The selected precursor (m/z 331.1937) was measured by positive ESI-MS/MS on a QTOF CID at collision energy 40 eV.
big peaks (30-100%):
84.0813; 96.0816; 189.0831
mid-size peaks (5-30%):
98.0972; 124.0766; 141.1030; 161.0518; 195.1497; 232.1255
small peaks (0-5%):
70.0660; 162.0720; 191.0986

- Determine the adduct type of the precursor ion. [M+H]+
- If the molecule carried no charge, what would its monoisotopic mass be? 330.1856
- Best-matching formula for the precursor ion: C18H24FN4O+
- Fragmentation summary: 189.0831 C11H10FN2+, 96.0816 C6H10N+, 84.0813 C5H10N+
- Substructure-indicative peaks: 84.0813 = tetrahydropyridinium (piperidine type), 70.0660 = pyrrolinium (proline/pyrrolidine immonium)
- Molecular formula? C18H23FN4O
- Determine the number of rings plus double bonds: 9
- Structure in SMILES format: N#Cc1cc(F)ccc1NC1CCN(CC(=O)N2CCCC2)CC1
